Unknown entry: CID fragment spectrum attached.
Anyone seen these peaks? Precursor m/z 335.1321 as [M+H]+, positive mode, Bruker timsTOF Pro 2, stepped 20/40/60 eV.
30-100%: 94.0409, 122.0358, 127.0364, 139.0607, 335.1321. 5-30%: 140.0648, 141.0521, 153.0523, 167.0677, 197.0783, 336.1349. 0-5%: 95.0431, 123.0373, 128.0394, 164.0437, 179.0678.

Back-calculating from [M+H]+, 335.1321 - 1.0073 yields a neutral mass of 334.1248 Da.
Accurate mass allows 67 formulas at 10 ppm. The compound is C16H16F2N4O2 (+2.1 ppm, 10 rings plus double bonds).
Major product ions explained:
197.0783 C11H11F2O+, loss of C5H6N4O
167.0677 C10H9F2+, loss of C6H8N4O2
141.0521 C8H7F2+, loss of C8H10N4O2
139.0607 C5H7N4O+, loss of C11H10F2O
127.0364 C7H5F2+, loss of C9H12N4O2
Annotated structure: 3-amino-N-[4-(2,4-difluorophenyl)oxan-4-yl]pyrazine-2-carboxamide (C16H16F2N4O2), Nc1nccnc1C(=O)NC1(c2ccc(F)cc2F)CCOCC1
